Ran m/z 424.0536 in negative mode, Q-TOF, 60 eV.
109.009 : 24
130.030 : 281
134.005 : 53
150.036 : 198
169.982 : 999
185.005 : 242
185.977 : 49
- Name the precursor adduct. [M-H]-
- What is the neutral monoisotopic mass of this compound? 425.0612
- Which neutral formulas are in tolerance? C18H17ClFN3O4S (-0.8 ppm), C15H18ClF2N3O5S (-3.5 ppm), C14H13FN7O6P (-9.5 ppm), C12H19Cl2F2N3O7 (+9.6 ppm); 266 CHNOPSFCl formulas within 10 ppm
- Neutral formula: C18H17ClFN3O4S
- Formula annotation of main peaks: 169.982 C7H2ClFNO-; 150.036 C8H5FNO-; 134.005 C7HFNO-; 130.030 C8H4NO-
- Detected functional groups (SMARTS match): amide, lactam, aniline nitrogen, sulfonamide, benzene ring, aryl fluoride, aryl chloride
- Predicted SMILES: CC(=O)Nc1cc(F)c(S(=O)(=O)N2c3ccccc3NC(=O)C2(C)C)cc1Cl
